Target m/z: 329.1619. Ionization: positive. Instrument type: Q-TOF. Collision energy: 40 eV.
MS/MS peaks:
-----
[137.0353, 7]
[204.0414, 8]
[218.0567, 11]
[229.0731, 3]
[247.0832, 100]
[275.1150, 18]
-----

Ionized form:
[M+H]+
Monoisotopic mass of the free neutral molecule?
328.1535
Can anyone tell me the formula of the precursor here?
C17H21N4O3+
Which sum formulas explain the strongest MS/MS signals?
275.1150 C13H15N4O3+; 247.0832 C11H11N4O3+; 137.0353 C6H5N2O2+
Composition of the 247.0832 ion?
C11H11N4O3+
Neutral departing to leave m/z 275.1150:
C4H6
Which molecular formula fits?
C17H20N4O3
In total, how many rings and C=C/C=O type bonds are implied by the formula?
10
Substructure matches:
amide, pyridine
Connectivity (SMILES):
CNC(=O)C1(c2nc(-c3ccc(OCC4CC4)nc3)no2)CCC1
